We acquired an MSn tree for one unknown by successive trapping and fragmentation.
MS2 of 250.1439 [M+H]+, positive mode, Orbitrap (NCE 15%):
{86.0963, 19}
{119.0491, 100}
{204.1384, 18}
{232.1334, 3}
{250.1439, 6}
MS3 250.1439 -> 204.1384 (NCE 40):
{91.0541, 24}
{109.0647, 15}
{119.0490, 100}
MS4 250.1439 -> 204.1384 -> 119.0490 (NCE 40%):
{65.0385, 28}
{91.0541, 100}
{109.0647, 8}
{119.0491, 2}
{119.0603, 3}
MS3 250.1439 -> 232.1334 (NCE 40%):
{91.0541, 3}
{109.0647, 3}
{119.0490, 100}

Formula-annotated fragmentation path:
C14H20NO3+ -(CH2O2)-> C13H18NO+ -(C5H11N)-> C8H7O+
C14H20NO3+ -(H2O)-> C14H18NO2+
Question: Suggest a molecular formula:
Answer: C14H19NO3
Question: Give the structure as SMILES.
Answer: Cc1cccc(C(=O)NC(CC(C)C)C(=O)O)c1
